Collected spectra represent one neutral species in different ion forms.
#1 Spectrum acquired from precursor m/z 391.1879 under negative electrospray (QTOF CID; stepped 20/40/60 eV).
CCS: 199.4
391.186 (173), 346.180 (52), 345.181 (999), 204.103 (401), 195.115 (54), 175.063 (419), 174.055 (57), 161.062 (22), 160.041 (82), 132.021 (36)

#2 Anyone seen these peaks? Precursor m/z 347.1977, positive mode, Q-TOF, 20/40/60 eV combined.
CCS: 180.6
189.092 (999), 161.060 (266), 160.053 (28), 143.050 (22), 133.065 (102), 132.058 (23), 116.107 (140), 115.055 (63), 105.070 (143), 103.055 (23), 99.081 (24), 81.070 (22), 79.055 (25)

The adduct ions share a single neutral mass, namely 346.1897 from 391.1879 as [M+HCOO]-; 346.1904 from 347.1977 as [M+H]+.
FORMULA: C19H26N2O4
FRAGMENTS: from the [M+H]+ precursor, 189.092 C12H13O2+; 161.060 C10H9O2+; 133.065 C9H9O+; 116.107 C6H14NO+; 105.070 C8H9+
SMILES: CCOc1cccc2cc(C(C)NC(=O)NC3CCOC(C)C3)oc12
